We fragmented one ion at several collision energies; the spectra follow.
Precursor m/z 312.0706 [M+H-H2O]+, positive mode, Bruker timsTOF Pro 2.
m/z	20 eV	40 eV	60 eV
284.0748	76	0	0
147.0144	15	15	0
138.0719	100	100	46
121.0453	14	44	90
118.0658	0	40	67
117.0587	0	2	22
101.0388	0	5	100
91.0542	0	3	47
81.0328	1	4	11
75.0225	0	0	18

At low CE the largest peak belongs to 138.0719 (C8H9FN+); by high CE, 101.0388 (C8H5+) is largest.
Base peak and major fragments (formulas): 284.0748 C13H15FNO3S+, 138.0719 C8H9FN+, 121.0453 C8H6F+, 101.0388 C8H5+, 91.0542 C7H7+, 81.0328 C5H5O+, 75.0225 C6H3+. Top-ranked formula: C14H16FNO5S. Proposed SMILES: O=C(O)C(CNC(=O)C1CCCS1(=O)=O)c1ccc(F)cc1.
